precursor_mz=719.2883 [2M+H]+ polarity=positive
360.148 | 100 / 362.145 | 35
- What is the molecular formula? C19H22ClN3O2
- Exercise: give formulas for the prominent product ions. 360.148 C19H23ClN3O2+
- Which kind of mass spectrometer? Bruker timsTOF Pro 2
- Which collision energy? 20 eV
- Collision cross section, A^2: 261.9
